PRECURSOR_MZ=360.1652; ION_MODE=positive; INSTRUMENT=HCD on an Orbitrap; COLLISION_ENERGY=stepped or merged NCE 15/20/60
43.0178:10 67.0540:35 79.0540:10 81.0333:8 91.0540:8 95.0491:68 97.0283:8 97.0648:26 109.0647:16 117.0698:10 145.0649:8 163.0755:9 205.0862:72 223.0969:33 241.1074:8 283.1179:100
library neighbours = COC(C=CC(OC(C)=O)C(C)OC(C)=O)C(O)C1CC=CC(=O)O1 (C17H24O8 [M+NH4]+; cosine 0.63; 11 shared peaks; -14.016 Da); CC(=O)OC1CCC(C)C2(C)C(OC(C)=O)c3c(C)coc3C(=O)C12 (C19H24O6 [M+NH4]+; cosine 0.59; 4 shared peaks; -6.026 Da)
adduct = [M+NH4]+
formula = C16H22O8
fragments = 283.1179 C14H19O6+, 205.0862 C12H13O3+, 95.0491 C6H7O+
class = Organic acids and derivatives > Carboxylic acids and derivatives > Tricarboxylic acids and derivatives
groups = ester, lactone, alcohol
smiles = CC(=O)OC(C)C(C=CC(O)C(O)C1CC=CC(=O)O1)OC(C)=O
main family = Lamiaceae
